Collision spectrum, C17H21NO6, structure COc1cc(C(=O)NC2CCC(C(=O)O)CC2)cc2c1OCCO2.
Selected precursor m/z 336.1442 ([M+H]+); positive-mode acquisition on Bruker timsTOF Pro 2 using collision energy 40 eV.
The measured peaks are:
strong (>30%): 193.050 [C10H9O4+]
medium (5-30%): 81.070 [C6H9+] 137.024 [C7H5O3+] 138.128 165.055 [C9H9O3+] 167.071 [C9H11O3+] 202.099 [C13H14O2+] 214.098 [C14H14O2+] 228.114
weak (<5%): 79.054 [C6H7+] 107.050 [C7H7O+]
Ion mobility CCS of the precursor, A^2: 181.0
